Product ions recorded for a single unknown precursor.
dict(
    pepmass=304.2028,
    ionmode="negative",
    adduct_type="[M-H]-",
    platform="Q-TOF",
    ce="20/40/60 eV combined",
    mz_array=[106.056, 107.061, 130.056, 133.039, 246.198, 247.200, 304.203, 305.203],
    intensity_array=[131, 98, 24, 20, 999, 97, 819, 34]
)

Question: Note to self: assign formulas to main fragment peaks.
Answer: 106.056 C6H6N2-
Question: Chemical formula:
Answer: C17H27N3O2
Question: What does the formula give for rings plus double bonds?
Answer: 6
Question: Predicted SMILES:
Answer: CC(C)CN1CCC(Nc2cccc(NC(=O)CO)c2)CC1
